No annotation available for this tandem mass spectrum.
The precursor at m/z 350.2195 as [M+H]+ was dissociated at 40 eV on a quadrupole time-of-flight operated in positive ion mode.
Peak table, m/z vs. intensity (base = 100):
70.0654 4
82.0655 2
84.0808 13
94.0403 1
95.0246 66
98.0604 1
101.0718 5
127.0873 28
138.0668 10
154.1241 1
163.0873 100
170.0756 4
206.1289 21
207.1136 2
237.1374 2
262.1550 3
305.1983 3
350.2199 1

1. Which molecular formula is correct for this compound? C17H27N5O3
2. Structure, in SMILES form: CN(CC(N)=O)CC1CN(C(=O)c2ccn(C3CCCC3)n2)CCO1
